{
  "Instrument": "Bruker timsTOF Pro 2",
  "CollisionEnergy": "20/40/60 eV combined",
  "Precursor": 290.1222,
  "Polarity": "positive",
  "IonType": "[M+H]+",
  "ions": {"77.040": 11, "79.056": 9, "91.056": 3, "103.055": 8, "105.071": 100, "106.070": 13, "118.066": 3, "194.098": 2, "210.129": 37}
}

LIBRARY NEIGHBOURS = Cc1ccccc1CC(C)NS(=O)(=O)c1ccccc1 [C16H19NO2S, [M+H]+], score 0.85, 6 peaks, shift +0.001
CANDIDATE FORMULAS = C14H13F2N5 (+3.5 ppm), C16H19NO2S (+4.4 ppm), C10H19ClF3N3O (-6.7 ppm); 28 CHNOPSFCl formulas within 10 ppm
FORMULA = C16H19NO2S
FRAGMENTS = 210.129 C15H16N+; 105.071 C8H9+; 103.055 C8H7+; 79.056 C6H7+; 77.040 C6H5+
SMILES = Cc1cccc(CNc2ccccc2CS(C)(=O)=O)c1
NAME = 2-(methanesulfonylmethyl)-N-[(3-methylphenyl)methyl]aniline
